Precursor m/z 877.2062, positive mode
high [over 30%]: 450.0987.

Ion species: [2M+Na]+
What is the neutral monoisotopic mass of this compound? 427.1090
Determine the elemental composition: C22H21NO6S
Key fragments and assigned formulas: 450.0987 C22H21NNaO6S+
Which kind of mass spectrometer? Bruker timsTOF Pro 2
Energy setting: 20/40/60 eV combined
Collision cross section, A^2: 287.4
